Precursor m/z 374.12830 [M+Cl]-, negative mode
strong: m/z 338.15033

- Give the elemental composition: C19H21N3O3
- Peak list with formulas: 338.15033 C19H20N3O3-
- Which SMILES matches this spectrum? OC(=O)c1cccc(NCc2cccc(NC(=O)C3CCCC3)c2)n1
- MS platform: Orbitrap ID-X
- Collision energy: merged NCE 20/60
